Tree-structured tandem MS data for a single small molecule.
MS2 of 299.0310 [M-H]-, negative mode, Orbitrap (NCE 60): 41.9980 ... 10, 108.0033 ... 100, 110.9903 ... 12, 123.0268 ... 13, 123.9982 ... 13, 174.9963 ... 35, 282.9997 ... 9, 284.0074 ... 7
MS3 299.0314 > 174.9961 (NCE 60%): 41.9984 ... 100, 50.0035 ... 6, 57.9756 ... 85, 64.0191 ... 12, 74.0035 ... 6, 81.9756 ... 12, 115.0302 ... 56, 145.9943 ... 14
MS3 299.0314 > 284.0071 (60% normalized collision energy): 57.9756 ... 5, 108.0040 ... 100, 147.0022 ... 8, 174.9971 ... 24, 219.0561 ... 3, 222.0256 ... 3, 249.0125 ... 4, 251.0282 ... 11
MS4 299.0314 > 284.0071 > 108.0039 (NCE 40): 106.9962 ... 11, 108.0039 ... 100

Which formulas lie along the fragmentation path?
C15H11N2OS2- -(C7H8S)-> C8H3N2OS-
C15H11N2OS2- -(CH3)-> C14H8N2OS2- -(C8H4N2OS)-> C6H4S-
FORMULA	C15H12N2OS2
SMILES	CSc1cccc(C(=O)Nc2ccc3scnc3c2)c1
